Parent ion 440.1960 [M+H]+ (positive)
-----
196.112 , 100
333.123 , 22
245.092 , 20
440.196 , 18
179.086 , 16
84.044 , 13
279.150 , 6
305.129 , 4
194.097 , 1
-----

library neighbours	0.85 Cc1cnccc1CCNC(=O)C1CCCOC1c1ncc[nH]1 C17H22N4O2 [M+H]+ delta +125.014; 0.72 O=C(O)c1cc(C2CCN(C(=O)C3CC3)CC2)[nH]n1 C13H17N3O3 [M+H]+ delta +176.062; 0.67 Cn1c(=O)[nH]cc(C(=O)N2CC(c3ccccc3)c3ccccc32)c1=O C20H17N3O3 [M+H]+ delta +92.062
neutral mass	439.1896
formula	C27H25N3O3
fragments	333.123 C20H17N2O3+; 305.129 C19H17N2O2+; 279.150 C18H19N2O+; 245.092 C13H13N2O3+; 196.112 C14H14N+; 179.086 C14H11+; 84.044 C4H6NO+
smiles	Cc1cccc(N2C(=O)NC(CCC(=O)N3Cc4ccccc4-c4ccccc4C3)C2=O)c1
instrument	Orbitrap ID-X
collision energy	NCE 20%
